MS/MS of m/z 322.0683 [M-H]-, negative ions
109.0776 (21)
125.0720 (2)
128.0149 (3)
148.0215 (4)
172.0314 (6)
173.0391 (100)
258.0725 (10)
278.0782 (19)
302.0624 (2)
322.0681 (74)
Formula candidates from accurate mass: C11H15F2N3O4S (+1.4 ppm), C12H18ClNO7 (-5.0 ppm), C10H13N9S2 (+6.3 ppm), C10H18F4NO2PS (+7.4 ppm), C8H19FNO9P (-8.0 ppm); 76 CHNOPSFCl formulas within 10 ppm
Formula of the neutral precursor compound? C11H15F2N3O4S
Interpreted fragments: 278.0782 C10H14F2N3O2S-, 173.0391 C6H9N2O2S-, 109.0776 C6H9N2-
Determine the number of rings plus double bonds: 5
Functional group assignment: carboxylic acid; sulfonamide; pyrrolidine; imidazole
Elucidated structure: CC(C)c1nc(S(=O)(=O)N2CC(F)(F)CC2C(=O)O)c[nH]1
Instrument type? Bruker timsTOF Pro 2
Collision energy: 20 eV
Collision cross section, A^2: 163.8
